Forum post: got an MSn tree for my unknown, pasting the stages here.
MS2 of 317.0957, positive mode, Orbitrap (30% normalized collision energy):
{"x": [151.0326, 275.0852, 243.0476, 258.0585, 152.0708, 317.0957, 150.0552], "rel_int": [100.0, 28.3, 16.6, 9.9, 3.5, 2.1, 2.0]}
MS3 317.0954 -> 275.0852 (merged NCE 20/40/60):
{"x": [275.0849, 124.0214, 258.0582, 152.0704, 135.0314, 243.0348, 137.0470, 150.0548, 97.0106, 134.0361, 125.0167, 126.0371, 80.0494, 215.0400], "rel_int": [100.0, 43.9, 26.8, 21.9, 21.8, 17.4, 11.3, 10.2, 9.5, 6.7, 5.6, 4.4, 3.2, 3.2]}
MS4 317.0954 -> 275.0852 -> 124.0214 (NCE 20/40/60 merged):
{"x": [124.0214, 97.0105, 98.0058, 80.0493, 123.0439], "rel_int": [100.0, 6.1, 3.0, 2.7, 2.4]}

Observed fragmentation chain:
C16H17N2O3S+ -(C2H2O)-> C14H15N2O2S+ -(C8H9NO2)-> C6H6NS+
Question: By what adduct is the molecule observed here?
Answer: [M+H]+
Question: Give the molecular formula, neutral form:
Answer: C16H16N2O3S
Question: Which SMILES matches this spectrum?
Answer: COc1ccc(C2CC(c3ccsc3)=NN2C(C)=O)cc1O
